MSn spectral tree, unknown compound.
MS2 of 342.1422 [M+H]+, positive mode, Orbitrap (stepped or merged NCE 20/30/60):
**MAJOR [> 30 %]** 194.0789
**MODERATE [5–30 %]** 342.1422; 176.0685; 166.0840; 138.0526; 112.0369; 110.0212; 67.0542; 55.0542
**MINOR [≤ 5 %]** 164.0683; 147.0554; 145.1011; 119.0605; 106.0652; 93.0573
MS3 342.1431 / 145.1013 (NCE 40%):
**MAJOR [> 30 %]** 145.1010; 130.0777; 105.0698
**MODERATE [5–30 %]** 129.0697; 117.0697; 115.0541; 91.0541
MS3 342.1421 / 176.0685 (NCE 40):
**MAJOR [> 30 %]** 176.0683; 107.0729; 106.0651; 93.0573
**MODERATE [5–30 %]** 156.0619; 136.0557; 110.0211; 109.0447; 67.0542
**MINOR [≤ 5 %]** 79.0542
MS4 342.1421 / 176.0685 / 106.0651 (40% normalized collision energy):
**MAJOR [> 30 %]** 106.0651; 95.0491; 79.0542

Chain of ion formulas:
C16H19F3N3O2+, minus C8H10N2O2 gives C8H9F3N+, minus CHF3 gives C7H8N+
1. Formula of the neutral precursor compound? C16H18F3N3O2
2. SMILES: O=C1CN(C(=O)C2CCN(CC(F)(F)F)CC2)c2ccccc2N1
